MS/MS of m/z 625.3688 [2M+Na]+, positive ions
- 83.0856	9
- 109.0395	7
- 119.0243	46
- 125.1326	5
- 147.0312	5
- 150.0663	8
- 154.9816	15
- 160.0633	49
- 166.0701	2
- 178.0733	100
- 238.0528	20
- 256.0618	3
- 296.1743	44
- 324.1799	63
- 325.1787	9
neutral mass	301.1903
formula	C16H23N5O
fragments	324.1799 C16H23N5NaO+; 178.0733 C7H8N5O+; 160.0633 C7H6N5+; 147.0312 C6H3N4O+; 83.0856 C6H11+
smiles	CN(C(=O)c1ccc2[nH]nnc2n1)C1CCCC1C(C)(C)C
instrument	Bruker timsTOF Pro 2
collision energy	60 eV
ccs	254.4
